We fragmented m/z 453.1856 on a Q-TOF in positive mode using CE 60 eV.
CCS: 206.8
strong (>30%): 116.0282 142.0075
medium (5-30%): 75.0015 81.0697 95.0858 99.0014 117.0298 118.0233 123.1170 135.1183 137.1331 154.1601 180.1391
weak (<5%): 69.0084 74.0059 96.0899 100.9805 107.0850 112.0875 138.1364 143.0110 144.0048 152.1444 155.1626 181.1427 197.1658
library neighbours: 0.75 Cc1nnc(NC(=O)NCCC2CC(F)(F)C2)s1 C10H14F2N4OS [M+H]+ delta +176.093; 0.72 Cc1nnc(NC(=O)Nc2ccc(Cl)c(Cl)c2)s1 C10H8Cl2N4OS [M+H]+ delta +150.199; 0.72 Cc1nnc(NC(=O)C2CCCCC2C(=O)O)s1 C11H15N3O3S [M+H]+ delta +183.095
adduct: [M+H]+
candidate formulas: C18H28N8O2S2 (+1.5 ppm), C22H27ClF2N4O2 (-1.6 ppm), C20H34FO6PS (-3.2 ppm), C29H20N6 (+7.5 ppm); 237 CHNOPSFCl formulas within 10 ppm
formula: C18H28N8O2S2
rdbe: 9
smiles: Cc1nnc(NC(=O)NCC2(C)CC(NC(=O)Nc3nnc(C)s3)CC(C)(C)C2)s1
